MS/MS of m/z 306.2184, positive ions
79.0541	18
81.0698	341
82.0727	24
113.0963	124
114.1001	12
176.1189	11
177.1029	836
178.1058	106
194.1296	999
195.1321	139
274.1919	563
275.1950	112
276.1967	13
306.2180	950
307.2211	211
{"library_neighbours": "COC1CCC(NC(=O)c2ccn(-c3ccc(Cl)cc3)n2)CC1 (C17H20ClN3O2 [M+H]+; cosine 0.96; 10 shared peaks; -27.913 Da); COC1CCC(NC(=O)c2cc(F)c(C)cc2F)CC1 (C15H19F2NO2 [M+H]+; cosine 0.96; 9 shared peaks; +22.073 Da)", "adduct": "[M+H]+", "formula": "C17H27N3O2", "precursor_ion": "C17H28N3O2+", "fragments": "274.1919 C16H24N3O+; 194.1296 C10H16N3O+; 177.1029 C10H13N2O+; 113.0963 C7H13O+; 81.0698 C6H9+", "groups": "amide, methoxy, pyrazole", "smiles": "COC1CCC(NC(=O)c2cc(C3CCCCC3)n[nH]2)CC1", "instrument": "Bruker timsTOF Pro 2", "collision_energy": "20 eV", "ccs": "184.4"}
